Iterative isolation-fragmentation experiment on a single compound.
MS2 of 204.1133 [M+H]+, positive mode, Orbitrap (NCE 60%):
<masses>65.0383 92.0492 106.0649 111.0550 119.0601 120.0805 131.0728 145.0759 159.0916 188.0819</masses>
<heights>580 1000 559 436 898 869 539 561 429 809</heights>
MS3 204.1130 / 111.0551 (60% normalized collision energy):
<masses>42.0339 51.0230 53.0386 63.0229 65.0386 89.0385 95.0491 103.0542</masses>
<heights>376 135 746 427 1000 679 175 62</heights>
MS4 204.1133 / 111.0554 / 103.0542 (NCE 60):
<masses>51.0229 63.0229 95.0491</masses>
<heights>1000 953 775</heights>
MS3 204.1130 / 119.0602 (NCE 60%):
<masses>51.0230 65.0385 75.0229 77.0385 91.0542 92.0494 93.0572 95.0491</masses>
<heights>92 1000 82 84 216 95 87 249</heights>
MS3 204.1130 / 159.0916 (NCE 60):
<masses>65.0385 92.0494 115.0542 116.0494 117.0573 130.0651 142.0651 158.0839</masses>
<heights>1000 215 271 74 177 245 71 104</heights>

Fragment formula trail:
C11H14N3O+, minus C6H7N gives C5H7N2O+
C11H14N3O+, minus C4H7NO gives C7H7N2+
C11H14N3O+, minus CH3NO gives C10H11N2+
formula: C11H13N3O
class: Aniline and substituted anilines
smiles: CC1CC(=O)NN=C1c1ccc(N)cc1
